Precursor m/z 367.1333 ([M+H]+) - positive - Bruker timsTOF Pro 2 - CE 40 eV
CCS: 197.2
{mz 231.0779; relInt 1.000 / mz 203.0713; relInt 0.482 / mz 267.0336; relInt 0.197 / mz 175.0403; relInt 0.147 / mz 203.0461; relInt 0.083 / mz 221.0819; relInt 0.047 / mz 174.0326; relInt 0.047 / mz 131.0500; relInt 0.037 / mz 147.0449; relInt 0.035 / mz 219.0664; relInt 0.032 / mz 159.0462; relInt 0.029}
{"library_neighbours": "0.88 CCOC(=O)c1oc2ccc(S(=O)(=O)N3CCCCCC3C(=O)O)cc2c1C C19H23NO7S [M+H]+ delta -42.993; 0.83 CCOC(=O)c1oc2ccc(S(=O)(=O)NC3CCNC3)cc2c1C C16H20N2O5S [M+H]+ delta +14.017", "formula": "C17H22N2O5S", "precursor_ion": "C17H23N2O5S+", "groups": "ester; primary amine; sulfonamide; benzene ring; piperidine; furan", "smiles": "CCOC(=O)c1oc2ccc(S(=O)(=O)N3CCCC(N)C3)cc2c1C"}
